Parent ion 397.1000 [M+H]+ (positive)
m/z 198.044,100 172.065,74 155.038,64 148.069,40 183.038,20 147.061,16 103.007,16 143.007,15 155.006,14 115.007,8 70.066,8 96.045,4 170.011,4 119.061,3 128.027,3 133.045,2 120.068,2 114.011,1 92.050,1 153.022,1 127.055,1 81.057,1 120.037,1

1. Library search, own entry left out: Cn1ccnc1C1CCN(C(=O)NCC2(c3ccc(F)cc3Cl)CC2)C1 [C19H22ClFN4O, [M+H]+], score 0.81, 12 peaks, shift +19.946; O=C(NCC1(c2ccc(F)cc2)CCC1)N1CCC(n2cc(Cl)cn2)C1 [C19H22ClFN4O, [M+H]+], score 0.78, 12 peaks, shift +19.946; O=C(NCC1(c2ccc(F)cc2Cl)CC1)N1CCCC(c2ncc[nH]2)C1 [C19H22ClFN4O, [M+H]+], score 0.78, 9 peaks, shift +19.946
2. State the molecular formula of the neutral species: C18H19Cl2FN4O
3. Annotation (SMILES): O=C(NCC1(c2ccc(F)cc2Cl)CC1)N1CCC(n2cc(Cl)cn2)C1
4. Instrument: Bruker timsTOF Pro 2
5. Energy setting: 40 eV
6. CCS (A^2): 180.4
